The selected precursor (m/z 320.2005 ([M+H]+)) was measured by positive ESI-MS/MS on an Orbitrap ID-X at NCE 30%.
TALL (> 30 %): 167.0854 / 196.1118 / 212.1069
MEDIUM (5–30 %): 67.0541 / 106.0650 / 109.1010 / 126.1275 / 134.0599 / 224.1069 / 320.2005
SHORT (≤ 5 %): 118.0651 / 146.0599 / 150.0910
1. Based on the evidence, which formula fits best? C22H25NO
2. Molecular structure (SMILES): O=C(NCCC1=CCCCC1)C(c1ccccc1)c1ccccc1
